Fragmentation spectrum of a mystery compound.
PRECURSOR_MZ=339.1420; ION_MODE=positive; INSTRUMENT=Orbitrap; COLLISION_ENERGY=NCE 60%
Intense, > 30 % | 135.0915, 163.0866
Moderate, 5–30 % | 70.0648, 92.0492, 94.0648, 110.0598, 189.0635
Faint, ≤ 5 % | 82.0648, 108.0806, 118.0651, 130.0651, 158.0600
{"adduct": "[M+H]+", "formula": "C16H17F3N4O", "smiles": "Cc1cccc(N(C)C(=O)Cn2nc(C(F)(F)F)c3c2CCC3)n1"}
